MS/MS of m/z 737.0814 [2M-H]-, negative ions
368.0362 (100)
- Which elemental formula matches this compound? C16H16ClNO5S
- Identify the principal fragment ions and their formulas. 368.0362 C16H15ClNO5S-
- Rings/DBs: 9
- MS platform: Bruker timsTOF Pro 2
- Which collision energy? 20 eV
- CCS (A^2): 242.9
